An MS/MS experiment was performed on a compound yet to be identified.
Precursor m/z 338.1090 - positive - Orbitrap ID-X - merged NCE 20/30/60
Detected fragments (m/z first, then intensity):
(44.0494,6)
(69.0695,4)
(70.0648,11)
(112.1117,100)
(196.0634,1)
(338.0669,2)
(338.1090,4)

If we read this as [M+H]+, the neutral should be 338.1090 - 1.0073 = 337.1017 Da.
formula_candidates=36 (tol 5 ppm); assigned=C16H20ClN3OS; error=+0.5 ppm; rdbe=8
Identify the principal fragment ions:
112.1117 C7H14N+, loss of C9H7ClN2OS
70.0648 C4H8N+, loss of C12H13ClN2OS
69.0695 C5H9+, loss of C11H12ClN3OS
44.0494 C2H6N+, loss of C14H15ClN2OS
Rough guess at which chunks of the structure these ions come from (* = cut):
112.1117 *CN1CCC(C)CC1
What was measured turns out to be CC1CCN(Cc2nnc(SCc3ccc(Cl)cc3)o2)CC1, i.e. C16H20ClN3OS.
